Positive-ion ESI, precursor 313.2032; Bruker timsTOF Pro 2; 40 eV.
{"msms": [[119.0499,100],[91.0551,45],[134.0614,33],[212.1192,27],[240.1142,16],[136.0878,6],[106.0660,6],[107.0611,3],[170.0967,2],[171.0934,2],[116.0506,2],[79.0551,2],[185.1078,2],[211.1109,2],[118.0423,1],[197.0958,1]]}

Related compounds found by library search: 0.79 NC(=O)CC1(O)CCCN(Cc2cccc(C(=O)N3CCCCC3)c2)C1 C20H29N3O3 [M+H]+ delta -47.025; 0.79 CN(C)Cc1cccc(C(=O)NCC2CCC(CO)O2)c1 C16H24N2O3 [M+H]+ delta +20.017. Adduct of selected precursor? [M+H]+. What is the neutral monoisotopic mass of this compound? 312.1950. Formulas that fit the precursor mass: C10H26ClFN8 (+2.0 ppm), C18H24N4O (+2.9 ppm), C14H30ClFN2O2 (-6.6 ppm), C15H28N4OS (-7.9 ppm), C15H30F2O2S (+7.9 ppm); 19 CHNOPSFCl formulas within 10 ppm. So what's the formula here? C18H24N4O. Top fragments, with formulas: 134.0614 C8H8NO+, 119.0499 C8H7O+, 91.0551 C7H7+. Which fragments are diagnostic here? 91.0551 = benzyl/tropylium. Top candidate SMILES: CCC(C)NC(=O)c1cccc(CNc2ncc(C)c(C)n2)c1.
